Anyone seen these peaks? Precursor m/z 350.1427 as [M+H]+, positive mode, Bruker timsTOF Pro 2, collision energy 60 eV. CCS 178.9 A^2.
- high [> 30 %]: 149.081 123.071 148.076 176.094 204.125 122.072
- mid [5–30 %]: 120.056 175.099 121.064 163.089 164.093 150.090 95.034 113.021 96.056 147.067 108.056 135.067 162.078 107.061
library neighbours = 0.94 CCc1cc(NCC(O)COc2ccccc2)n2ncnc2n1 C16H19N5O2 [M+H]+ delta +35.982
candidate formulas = C16H17F2N5O2 (+1.1 ppm), C15H24FNO5S (-1.4 ppm), C15H25Cl2N3O2 (+8.7 ppm), C11H15F4N9 (-9.3 ppm); 64 CHNOPSFCl formulas within 10 ppm
formula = C16H17F2N5O2
smiles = n1cnc2nc(CC)cc(NCC(O)COc3ccc(F)c(F)c3)n12
